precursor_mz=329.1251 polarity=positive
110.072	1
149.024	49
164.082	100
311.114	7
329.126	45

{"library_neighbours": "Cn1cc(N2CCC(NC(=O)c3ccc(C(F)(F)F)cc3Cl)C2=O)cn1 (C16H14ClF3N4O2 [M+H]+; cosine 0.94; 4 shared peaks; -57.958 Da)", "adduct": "[M+H]+", "neutral_mass": "328.1172", "candidate_formulas": "C16H16N4O4 (+2.0 ppm), C14H18F2N4OS (+2.7 ppm), C18H23Cl2F (+5.3 ppm); 57 CHNOPSFCl formulas within 10 ppm", "formula": "C16H16N4O4", "fragments": "311.114 C16H15N4O3+; 164.082 C8H10N3O+; 149.024 C8H5O3+", "neutral_losses": "H2O (water) to 311.114", "groups": "carboxylic acid, amide, lactam, benzene ring, pyrazole", "smiles": "Cn1cc(N2CCC(NC(=O)c3ccc(C(=O)O)cc3)C2=O)cn1", "name": "4-{[1-(1-methyl-1H-pyrazol-4-yl)-2-oxopyrrolidin-3-yl]carbamoyl}benzoic acid", "instrument": "Bruker timsTOF Pro 2", "collision_energy": "20 eV", "ccs": "180.3"}
